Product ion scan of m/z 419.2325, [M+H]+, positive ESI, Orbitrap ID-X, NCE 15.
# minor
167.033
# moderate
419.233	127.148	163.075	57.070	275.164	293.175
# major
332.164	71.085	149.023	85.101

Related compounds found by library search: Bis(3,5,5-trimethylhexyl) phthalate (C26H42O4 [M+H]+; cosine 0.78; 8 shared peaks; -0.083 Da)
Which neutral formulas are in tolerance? C26H30N2O3 (-1.0 ppm), C16H36F2N4O2S2 (+1.1 ppm), C17H32FN6O3P (-1.3 ppm), C20H36Cl2N4O (-3.3 ppm), C11H31FN10O4S (+4.2 ppm); 44 CHNOPSFCl formulas within 5 ppm
Which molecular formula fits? C26H30N2O3
Fragment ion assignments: 332.164 C22H22NO2+, 163.075 C10H11O2+, 57.070 C4H9+
Note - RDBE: 13
